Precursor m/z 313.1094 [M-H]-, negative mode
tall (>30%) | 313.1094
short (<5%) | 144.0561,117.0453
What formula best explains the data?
C19H14N4O
Loss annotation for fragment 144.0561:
C11H7NO
Report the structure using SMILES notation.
O=C(Nc1ccc2ccccc2c1)c1ccc(-n2cccn2)nc1
Instrument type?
Orbitrap ID-X
Collision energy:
NCE 20
